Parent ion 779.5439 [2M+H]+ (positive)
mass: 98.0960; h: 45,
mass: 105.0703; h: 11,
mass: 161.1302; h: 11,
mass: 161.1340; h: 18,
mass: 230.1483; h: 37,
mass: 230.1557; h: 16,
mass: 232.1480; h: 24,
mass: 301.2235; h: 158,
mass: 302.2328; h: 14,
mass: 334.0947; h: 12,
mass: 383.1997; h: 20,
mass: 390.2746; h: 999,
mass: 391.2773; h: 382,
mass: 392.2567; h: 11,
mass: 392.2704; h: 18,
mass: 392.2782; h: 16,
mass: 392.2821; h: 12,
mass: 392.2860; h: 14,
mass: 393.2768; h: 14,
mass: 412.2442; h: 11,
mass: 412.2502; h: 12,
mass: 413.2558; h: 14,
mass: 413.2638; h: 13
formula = C22H35N3O3
fragments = 390.2746 C22H36N3O3+; 230.1483 C10H20N3O3+; 98.0960 C6H12N+
smiles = C(C(=O)O)N(C)C1CCCN(C(=O)NC(c2ccccc2C)C(C)(C)C)CC1
instrument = Bruker timsTOF Pro 2
collision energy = 40 eV
ccs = 272.8
